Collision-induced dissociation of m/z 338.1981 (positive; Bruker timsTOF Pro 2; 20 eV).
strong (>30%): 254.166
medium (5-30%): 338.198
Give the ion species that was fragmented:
[M+H]+
Formulas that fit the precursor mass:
C19H23N5O (+1.7 ppm), C14H23F4N5 (+5.5 ppm), C14H29FN3O3P (-6.6 ppm), C16H27N5OS (-8.3 ppm), C16H33ClNO2P (-8.7 ppm); 23 CHNOPSFCl formulas within 10 ppm
Based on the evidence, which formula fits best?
C19H23N5O
Functional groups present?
tertiary amine, benzene ring, imidazole
Give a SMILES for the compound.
Cc1nnc(C2Cc3ccccc3CN2CCCc2cncn2C)o1
